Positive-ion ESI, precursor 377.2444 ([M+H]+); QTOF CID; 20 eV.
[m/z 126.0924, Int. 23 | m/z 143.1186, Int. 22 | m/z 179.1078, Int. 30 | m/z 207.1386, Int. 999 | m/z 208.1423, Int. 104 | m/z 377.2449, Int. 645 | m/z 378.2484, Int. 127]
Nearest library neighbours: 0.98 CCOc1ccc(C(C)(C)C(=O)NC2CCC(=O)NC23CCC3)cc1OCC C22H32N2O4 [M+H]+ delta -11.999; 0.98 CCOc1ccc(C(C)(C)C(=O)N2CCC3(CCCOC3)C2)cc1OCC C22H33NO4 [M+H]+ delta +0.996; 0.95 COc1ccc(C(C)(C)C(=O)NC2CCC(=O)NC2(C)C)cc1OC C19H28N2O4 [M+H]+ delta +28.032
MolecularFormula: C21H32N2O4
Top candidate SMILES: CCOc1ccc(C(C)(C)C(=O)NC2CCC(=O)NC2(C)C)cc1OCC
